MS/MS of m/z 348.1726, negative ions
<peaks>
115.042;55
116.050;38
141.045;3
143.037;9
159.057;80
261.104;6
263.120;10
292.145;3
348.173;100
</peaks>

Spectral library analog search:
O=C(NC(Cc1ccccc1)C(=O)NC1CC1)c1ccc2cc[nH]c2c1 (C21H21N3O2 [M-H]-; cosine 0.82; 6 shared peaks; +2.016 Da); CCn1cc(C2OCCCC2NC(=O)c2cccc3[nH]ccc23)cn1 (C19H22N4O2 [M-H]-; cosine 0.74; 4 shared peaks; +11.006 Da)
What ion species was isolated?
[M-H]-
Formula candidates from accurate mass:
C15H29Cl2N5 (-0.4 ppm), C21H23N3O2 (+2.4 ppm), C14H28N3O5P (+9.2 ppm); 38 CHNOPSFCl formulas within 10 ppm
Formula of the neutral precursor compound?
C21H23N3O2
Assign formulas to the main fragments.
263.120 C17H15N2O-; 261.104 C17H13N2O-; 159.057 C9H7N2O-; 143.037 C9H5NO-; 116.050 C8H6N-; 115.042 C8H5N-
Product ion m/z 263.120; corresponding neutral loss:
C4H7NO
Which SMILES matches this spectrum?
c1cc(C(=O)NCc2ccccc2CN2CCC(O)C2)c2cc[nH]c2c1
Exam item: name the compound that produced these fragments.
N-({2-[(3-hydroxypyrrolidin-1-yl)methyl]phenyl}methyl)-1H-indole-4-carboxamide
MS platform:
Bruker timsTOF Pro 2
Collision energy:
40 eV
CCS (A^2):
181.2
